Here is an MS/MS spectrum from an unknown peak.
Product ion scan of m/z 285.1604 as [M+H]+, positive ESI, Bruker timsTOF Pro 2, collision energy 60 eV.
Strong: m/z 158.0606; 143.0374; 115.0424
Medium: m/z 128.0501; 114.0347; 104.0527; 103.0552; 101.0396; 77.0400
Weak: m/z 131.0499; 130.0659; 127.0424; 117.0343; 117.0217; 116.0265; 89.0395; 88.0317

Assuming [M+H]+, what neutral mass results? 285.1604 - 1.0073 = 284.1531 Da.
10 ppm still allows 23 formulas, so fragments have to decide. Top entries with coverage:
C9H22ClFN6O +1.3 ppm, 46%
C17H20N2O2 +2.3 ppm, 95%
C7H18F2N8O2 +3.7 ppm, 59%
C9H24N4O4S +4.6 ppm, 42%
C10H17FN8O +7.7 ppm, 50%
Fragment-based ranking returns C17H20N2O2; error = +2.3 ppm, RDBE = 9.
MS2 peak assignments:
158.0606 C10H8NO+, loss of C7H13NO
143.0374 C9H5NO+, loss of C8H16NO
130.0659 C9H8N+, loss of C8H13NO2
128.0501 C9H6N+, loss of C8H15NO2
115.0424 C8H5N+, loss of C9H16NO2
114.0347 C8H4N+, loss of C9H17NO2
77.0400 C6H5+, loss of C11H16N2O2; phenyl
Assigned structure COc1ccc2nc(C(=O)N3CCCC(C)C3)ccc2c1; molecular formula C17H20N2O2.
